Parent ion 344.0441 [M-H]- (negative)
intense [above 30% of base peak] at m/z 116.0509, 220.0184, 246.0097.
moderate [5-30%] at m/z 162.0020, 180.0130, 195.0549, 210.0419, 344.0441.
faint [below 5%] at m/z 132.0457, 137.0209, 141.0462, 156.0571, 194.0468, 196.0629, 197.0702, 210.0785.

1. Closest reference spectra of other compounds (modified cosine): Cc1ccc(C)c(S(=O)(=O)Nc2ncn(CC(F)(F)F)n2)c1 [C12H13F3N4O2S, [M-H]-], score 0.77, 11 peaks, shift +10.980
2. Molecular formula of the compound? C12H10F3N5O2S
3. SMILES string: FC(F)(F)Cn1cnc(NS(=O)(=O)c2cc(C#N)ccc2C)n1
4. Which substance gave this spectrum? 5-cyano-2-methyl-N-[1-(2,2,2-trifluoroethyl)-1H-1,2,4-triazol-3-yl]benzene-1-sulfonamide
5. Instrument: Bruker timsTOF Pro 2
6. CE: 40 eV
7. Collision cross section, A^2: 168.9
